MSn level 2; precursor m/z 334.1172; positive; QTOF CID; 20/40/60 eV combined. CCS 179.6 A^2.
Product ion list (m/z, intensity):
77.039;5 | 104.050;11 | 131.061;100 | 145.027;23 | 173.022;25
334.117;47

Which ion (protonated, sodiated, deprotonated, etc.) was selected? [M+H]+
Elemental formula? C17H14F3N3O
Any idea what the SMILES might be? CN(Cc1nc2ccccc2[nH]1)C(=O)c1ccc(C(F)(F)F)cc1
